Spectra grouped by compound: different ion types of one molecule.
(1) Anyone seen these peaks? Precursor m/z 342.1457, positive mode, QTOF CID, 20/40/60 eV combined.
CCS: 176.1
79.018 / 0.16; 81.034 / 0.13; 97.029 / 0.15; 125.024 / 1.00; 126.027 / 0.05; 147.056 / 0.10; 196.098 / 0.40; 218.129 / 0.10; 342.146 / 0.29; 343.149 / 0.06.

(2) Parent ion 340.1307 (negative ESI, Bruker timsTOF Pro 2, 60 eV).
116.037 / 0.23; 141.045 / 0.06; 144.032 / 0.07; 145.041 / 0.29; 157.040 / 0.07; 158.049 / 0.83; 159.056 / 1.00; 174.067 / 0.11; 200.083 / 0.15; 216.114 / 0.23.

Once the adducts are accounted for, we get 341.1384 from 342.1457 as [M+H]+, 341.1380 from 340.1307 as [M-H]-.
{"formula": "C18H19N3O4", "fragments": "from the [M+H]+ precursor, 196.098 C10H14NO3+; 125.024 C6H5O3+; 97.029 C5H5O2+; 81.034 C5H5O+; 79.018 C5H3O+", "smiles": "CC(C)N(Cc1nc2ccccc2c(=O)[nH]1)Cc1ccc(C(=O)O)o1"}
